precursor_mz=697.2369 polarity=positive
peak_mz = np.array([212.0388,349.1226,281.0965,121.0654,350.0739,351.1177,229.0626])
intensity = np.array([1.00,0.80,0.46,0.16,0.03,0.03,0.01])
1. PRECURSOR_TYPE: [2M+H]+
2. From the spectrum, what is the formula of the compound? C17H20N2O4S
3. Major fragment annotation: 212.0388 C9H10NO3S+; 121.0654 C8H9O+
4. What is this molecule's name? 3-[2-(furan-2-yl)pyrrolidine-1-carbonyl]-4,5-dimethylbenzene-1-sulfonamide
5. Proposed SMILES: Cc1cc(S(N)(=O)=O)cc(C(=O)N2CCCC2c2ccco2)c1C
6. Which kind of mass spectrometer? Bruker timsTOF Pro 2
7. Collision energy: 40 eV
8. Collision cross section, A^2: 241.3
